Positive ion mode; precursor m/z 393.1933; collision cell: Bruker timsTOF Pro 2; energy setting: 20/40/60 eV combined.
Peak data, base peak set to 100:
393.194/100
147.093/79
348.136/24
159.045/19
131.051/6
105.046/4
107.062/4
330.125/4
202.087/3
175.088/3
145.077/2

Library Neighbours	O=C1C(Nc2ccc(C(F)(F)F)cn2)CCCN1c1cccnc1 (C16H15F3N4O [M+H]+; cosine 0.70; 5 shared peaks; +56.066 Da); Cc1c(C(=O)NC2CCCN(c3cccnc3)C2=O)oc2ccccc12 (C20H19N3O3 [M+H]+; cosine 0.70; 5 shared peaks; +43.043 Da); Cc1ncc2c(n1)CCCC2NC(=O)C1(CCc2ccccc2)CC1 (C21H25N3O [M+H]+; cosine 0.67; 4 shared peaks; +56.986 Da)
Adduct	[M+H]+
Neutral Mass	392.1848
Formula	C22H24N4O3
Fragments	348.136 C20H18N3O3+, 159.045 C10H7O2+, 147.093 C9H11N2+
Neutral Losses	C2H7N (dimethylamine or ethylamine) to 348.136
Smiles	CN(C)Cc1c(C(=O)NC2CCCN(c3cccnc3)C2=O)oc2ccccc12
